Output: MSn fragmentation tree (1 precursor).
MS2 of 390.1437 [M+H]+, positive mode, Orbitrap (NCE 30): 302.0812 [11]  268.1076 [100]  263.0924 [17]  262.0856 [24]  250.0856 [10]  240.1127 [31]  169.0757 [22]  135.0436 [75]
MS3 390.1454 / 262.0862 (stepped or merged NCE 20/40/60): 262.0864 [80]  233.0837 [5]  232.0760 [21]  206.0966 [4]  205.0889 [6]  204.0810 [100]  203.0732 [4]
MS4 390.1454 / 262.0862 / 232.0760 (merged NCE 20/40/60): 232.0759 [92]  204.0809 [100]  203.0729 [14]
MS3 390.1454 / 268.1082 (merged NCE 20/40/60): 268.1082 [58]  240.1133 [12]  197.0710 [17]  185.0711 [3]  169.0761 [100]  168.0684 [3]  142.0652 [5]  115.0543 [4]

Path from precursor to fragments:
C22H20N3O4+, minus C5H8N2O2 gives C17H12NO2+, minus CH2O gives C16H10NO+
C22H20N3O4+, minus C7H6O2 gives C15H14N3O2+
formula	C22H19N3O4
smiles	CN1CC(=O)N2C(Cc3c([nH]c4ccccc34)C2c2ccc3c(c2)OCO3)C1=O
name	Tadalafil
